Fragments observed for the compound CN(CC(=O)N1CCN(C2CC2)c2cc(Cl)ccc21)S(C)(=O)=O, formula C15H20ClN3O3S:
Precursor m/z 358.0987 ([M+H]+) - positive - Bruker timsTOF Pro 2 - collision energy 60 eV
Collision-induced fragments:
strong (>30%): 122.0274 [C3H8NO2S+] 165.0226 [C8H6ClN2+] 171.0923 [C11H11N2+] 172.0993 [C11H12N2+] 173.1075 [C11H13N2+] 179.0391 193.0534 [C10H10ClN2+] 207.0689 [C11H12ClN2+]
medium (5-30%): 78.9854 [CH3O2S+] 117.0580 [C8H7N+] 153.0225 191.0369 [C10H8ClN2+]
Collision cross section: 170.8
